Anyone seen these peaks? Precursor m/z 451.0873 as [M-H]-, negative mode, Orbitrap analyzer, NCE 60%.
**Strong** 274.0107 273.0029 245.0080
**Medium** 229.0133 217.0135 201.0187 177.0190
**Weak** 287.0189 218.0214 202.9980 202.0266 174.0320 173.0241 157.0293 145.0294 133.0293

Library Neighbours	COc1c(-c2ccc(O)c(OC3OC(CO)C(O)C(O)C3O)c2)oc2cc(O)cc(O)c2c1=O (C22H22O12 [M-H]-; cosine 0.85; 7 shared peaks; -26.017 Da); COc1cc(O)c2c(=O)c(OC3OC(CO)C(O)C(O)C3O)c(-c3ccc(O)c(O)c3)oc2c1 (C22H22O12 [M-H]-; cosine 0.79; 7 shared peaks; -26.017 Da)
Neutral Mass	452.0955
Candidate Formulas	C14H21FN6O6S2 (-0.5 ppm), C10H17F5N10OS2 (-0.6 ppm), C20H20O12 (-2.0 ppm), C14H16ClF3N8O4 (+2.4 ppm), C17H20F3N2O7P (-3.2 ppm); 185 CHNOPSFCl formulas within 5 ppm
Formula	C20H20O12
Fragments	274.0107 C13H6O7-, 273.0029 C13H5O7-, 245.0080 C12H5O6-, 229.0133 C12H5O5-
Class	Organoheterocyclic compounds > Benzopyrans > 1-benzopyrans
Name	1,5,8-trihydroxy-4-methoxy-3-((2S,3R,4S,5S,6R)-3,4,5-trihydroxy-6-(hydroxymethyl)oxan-2-yl)oxyxanthen-9-one
Smiles	COc1c(OC2OC(CO)C(O)C(O)C2O)cc(O)c2c(=O)c3c(O)ccc(O)c3oc12
